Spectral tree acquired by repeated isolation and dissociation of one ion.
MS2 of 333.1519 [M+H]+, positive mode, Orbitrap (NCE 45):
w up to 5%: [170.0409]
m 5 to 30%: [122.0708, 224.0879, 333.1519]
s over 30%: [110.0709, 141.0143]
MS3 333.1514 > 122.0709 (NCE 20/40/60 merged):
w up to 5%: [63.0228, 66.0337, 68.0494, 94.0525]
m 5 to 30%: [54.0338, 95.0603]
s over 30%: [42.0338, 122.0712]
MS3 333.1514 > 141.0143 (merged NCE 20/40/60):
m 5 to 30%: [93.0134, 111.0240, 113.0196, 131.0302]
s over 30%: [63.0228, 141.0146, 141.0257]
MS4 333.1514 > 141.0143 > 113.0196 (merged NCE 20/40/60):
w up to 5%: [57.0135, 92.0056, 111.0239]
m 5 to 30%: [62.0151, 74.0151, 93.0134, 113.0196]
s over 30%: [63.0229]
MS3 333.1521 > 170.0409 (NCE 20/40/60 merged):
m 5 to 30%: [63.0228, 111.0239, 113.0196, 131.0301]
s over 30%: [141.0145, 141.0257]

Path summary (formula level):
C17H19F2N4O+ -(C11H11F2NO)-> C6H8N3+
C17H19F2N4O+ -(C10H16N4)-> C7H3F2O+ -(CO)-> C6H3F2+
C17H19F2N4O+ -(C9H13N3)-> C8H6F2NO+
What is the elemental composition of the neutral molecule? C17H18F2N4O. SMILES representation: Cc1cc(NC2CCN(C(=O)c3c(F)cccc3F)CC2)ncn1.
